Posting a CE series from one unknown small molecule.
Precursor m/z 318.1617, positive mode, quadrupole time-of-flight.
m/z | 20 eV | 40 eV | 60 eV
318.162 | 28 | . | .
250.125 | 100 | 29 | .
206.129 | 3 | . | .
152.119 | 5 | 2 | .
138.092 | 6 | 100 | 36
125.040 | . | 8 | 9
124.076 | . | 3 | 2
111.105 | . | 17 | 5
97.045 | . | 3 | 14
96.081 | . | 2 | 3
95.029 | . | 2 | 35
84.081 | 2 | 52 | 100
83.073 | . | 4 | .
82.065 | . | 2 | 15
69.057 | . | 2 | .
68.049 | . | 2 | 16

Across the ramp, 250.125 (C14H17FNO2+) is the base peak at the low end and 84.081 (C5H10N+) at the high end.
{"adduct": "[M+H]+", "fragments": "250.125 C14H17FNO2+; 138.092 C8H12NO+; 111.105 C7H13N+; 97.045 C6H6F+; 95.029 C6H4F+; 84.081 C5H10N+; 82.065 C5H8N+; 68.049 C4H6N+", "formula": "C17H20FN3O2", "smiles": "O=C(CCOc1ccc(F)cc1)N1CCCC1Cn1cccn1"}
